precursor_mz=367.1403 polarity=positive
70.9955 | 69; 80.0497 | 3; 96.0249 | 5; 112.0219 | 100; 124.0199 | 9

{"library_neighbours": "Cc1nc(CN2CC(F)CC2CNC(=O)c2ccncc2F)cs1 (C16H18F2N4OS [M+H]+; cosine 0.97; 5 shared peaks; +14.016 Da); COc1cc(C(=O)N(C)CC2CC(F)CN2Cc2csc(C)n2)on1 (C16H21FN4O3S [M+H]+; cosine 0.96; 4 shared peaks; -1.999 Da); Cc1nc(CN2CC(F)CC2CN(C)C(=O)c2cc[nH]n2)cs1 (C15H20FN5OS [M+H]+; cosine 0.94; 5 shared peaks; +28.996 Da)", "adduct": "[M+H]+", "candidate_formulas": "C13H23ClF4N2O3 (-0.8 ppm), C17H20F2N4OS (+1.2 ppm), C10H25Cl2FN6O3 (-5.2 ppm), C16H28Cl2N2OS (+8.4 ppm); 98 CHNOPSFCl formulas within 10 ppm", "formula": "C17H20F2N4OS", "smiles": "Cc1nc(CN2CC(F)CC2CN(C)C(=O)c2ccncc2F)cs1", "instrument": "Bruker timsTOF Pro 2", "collision_energy": "60 eV", "ccs": "181.6"}
